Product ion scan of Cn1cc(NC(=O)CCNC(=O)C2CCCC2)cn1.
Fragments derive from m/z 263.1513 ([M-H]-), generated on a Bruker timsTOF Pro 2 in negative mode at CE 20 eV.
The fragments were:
+++, over 30%: 138.0676 [C6H8N3O-] / 150.0677 [C7H8N3O-] / 167.0943 [C7H11N4O-] / 263.1520 [C13H19N4O2-]. ++, 5 to 30%: 112.0773 [C6H10NO-].
Ion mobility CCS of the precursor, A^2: 169.5
